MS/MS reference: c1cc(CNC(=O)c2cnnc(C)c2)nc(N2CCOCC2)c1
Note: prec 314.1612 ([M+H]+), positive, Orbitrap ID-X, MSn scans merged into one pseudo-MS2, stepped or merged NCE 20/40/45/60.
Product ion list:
       m/z      I (%) Annotation
   65.0385         18
   68.0494          4     C4H6N+
   92.0494          8     C6H6N+
   93.0572          6     C6H7N+
   95.0603         34    C5H7N2+
  106.0651         11
  120.0682          7    C7H8N2+
  121.0760          5    C7H9N2+
  123.0552         14   C6H7N2O+
  131.0603          4    C8H7N2+
  132.0682          9    C8H8N2+
  133.0760         41    C8H9N2+
  134.0838          5   C8H10N2+
  147.0917          4   C9H11N2+
  149.0709          3   C8H9N2O+
  175.0868          3 C10H11N2O+
  177.1024        100 C10H13N2O+
  192.1133          8 C10H14N3O+
  220.1082         16 C11H14N3O2+
  314.1618         56 C16H20N5O2+
